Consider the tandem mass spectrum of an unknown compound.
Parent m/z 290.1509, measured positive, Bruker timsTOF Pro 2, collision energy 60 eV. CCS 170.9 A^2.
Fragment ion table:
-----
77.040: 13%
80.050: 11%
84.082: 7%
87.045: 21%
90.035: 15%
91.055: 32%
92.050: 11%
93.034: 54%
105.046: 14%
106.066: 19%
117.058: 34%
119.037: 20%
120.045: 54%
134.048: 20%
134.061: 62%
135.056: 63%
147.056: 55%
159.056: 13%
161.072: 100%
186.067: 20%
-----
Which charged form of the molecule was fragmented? [M+H]+
What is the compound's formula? C15H19N3O3
Molecular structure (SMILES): c12ccccc1nc(N1CCN(CCCC(=O)O)CC1)o2
